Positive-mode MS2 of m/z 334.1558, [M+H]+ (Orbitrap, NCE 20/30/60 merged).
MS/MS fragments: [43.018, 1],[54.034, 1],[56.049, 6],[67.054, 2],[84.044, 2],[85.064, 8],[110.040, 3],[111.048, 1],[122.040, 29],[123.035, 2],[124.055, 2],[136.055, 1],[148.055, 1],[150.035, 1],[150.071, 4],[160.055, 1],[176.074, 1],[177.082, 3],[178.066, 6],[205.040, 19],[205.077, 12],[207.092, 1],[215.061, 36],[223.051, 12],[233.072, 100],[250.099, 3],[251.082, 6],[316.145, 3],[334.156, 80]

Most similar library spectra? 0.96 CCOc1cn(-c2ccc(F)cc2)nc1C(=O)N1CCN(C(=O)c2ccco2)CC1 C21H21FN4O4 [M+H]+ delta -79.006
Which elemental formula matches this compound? C17H20FN3O3
Neutral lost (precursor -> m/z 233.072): C5H11NO
SMILES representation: CCOc1cn(-c2ccc(F)cc2)nc1C(=O)NCC1CCCO1
